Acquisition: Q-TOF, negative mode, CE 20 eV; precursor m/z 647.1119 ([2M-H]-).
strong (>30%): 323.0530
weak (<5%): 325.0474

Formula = C14H16N2O3S2
